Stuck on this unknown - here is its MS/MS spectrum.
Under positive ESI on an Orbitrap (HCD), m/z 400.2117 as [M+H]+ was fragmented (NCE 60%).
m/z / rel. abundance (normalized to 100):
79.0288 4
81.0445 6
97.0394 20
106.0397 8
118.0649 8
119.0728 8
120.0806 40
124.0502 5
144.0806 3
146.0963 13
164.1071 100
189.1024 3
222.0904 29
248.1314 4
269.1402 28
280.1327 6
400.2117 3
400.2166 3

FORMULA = C24H25N5O
SMILES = Cc1cc(C)cc(Nc2c(-c3ccc(N4CCOCC4)cc3)nc3cnccn23)c1
NAME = N-(3,5-DIMETHYLPHENYL)-2-[4-(MORPHOLIN-4-YL)PHENYL]IMIDAZO[1,2-A]PYRAZIN-3-AMINE
